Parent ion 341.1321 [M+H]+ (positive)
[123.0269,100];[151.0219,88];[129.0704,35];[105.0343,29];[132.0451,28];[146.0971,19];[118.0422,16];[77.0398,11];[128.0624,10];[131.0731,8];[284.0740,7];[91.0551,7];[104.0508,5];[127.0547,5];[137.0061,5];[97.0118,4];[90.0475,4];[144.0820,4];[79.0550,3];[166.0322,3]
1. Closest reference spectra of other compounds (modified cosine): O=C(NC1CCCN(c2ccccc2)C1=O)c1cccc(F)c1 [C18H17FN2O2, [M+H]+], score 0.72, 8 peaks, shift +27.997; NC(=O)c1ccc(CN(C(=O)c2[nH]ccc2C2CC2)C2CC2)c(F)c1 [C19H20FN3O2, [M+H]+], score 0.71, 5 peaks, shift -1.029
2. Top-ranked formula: C19H20N2O2S
3. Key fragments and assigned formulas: 151.0219 C8H7OS+, 146.0971 C10H12N+, 132.0451 C8H6NO+, 123.0269 C7H7S+, 105.0343 C7H5O+
4. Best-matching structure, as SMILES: O=C(NC1CC1)c1ccc(CNC(=O)c2sccc2C2CC2)cc1
5. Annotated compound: 3-cyclopropyl-N-{[4-(cyclopropylcarbamoyl)phenyl]methyl}thiophene-2-carboxamide
6. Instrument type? Bruker timsTOF Pro 2
7. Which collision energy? 40 eV
8. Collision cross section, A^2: 192.9
